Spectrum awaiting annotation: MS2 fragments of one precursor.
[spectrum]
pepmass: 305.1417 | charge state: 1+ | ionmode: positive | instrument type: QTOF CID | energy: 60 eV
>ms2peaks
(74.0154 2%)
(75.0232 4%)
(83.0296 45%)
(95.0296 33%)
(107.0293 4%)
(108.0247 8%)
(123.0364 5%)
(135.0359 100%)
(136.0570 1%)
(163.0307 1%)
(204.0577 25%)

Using [M+H]+, the arithmetic 305.1417 - 1.0073 gives 304.1344 Da for M.
Formula: C15H17FN4O2, +2.9 ppm, RDBE 9 (one of 34 candidates at 10 ppm).
Working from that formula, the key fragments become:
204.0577 C10H7FN3O+, loss of C5H11NO
95.0296 C6H4F+, loss of C9H14N4O2
75.0232 C6H3+, loss of C9H15FN4O2
Substructure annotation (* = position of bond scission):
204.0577 *C(=O)c1nc(C)n(-c2ccc(F)cc2)n1
95.0296 *c1ccc(F)cc1
75.0232 *c1ccc(*)cc1
Best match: c1(-n2nc(C(=O)NC3CCOCC3)nc2C)ccc(F)cc1 [C15H17FN4O2]
